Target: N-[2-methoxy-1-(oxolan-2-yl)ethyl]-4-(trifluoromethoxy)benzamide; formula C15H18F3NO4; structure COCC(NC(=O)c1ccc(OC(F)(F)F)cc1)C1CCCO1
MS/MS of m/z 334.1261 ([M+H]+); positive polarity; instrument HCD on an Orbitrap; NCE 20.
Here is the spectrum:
**+++ (>30%)** 302.0999 [C14H15F3NO3+]
**++ (5-30%)** 71.0488 [C4H7O+], 97.0645 [C6H9O+], 189.0158 [C8H4F3O2+], 334.1261 [C15H19F3NO4+]
**+ (<5%)** 115.0751 [C6H11O2+], 206.0422 [C8H7F3NO2+]
